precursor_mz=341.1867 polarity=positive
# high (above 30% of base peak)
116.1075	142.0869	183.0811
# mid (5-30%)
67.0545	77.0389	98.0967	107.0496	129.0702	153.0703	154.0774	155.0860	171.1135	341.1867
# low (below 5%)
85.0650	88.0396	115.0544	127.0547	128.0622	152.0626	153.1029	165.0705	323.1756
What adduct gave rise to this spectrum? [M+H]+
Formula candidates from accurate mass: C14H30Cl2N4O (-0.7 ppm), C20H24N2O3 (+2.1 ppm), C18H21FN6 (-5.1 ppm); 41 CHNOPSFCl formulas within 10 ppm
Candidate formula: C20H24N2O3
Which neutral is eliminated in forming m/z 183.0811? C7H14N2O2
Characteristic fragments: 107.0496 = hydroxybenzyl, 77.0389 = phenyl
Output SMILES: CN(CC1CC(O)C1)C(=O)NCc1ccc(Oc2ccccc2)cc1
Instrument: Bruker timsTOF Pro 2
CE: 20/40/60 eV combined
CCS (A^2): 190.6
